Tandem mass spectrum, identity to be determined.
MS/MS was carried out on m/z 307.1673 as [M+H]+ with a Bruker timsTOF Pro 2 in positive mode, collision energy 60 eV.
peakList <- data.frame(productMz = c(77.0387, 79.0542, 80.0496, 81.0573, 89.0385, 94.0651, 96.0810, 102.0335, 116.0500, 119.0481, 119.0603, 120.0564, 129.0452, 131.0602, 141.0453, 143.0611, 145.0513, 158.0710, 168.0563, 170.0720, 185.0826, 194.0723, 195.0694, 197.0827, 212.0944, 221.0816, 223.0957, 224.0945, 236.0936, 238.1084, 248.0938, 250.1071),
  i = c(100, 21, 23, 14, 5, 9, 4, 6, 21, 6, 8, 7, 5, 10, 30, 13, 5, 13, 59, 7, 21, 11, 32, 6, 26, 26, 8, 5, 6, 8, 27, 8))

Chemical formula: C17H18N6
Structure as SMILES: NC12CCC1CN(c1ncnc3c1cnn3-c1ccccc1)C2
